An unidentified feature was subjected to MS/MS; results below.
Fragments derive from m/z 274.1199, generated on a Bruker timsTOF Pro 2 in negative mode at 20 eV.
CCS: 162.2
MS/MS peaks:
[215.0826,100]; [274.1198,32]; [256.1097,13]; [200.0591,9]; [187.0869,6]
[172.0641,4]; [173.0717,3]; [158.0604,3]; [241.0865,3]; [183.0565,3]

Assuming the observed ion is [M-H]-, M is 274.1199 + 1.0073 = 275.1272 Da.
Against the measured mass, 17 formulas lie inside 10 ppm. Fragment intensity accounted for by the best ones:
C14H17N3O3 +0.7 ppm, 100%
C10H21F3NO2P +3.5 ppm, 98%
C8H18N7O2P +4.4 ppm, 100%
Tied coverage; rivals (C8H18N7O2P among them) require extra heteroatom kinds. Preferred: C14H17N3O3, +0.7 ppm, RDBE 8.
With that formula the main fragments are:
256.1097 C14H14N3O2-, loss of water (H2O)
215.0826 C12H11N2O2-, loss of C2H5NO
200.0591 C11H8N2O2-, loss of C3H8NO
187.0869 C11H11N2O-, loss of C3H5NO2
173.0717 C10H9N2O-, loss of C4H7NO2
172.0641 C10H8N2O-, loss of C4H8NO2
158.0604 C10H8NO-, loss of C4H8N2O2
It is 2-hydroxy-3-[(6-methoxyquinolin-4-yl)amino]-N-methylpropanamide, C14H17N3O3; SMILES string CNC(=O)C(O)CNc1ccnc2ccc(OC)cc12.
Note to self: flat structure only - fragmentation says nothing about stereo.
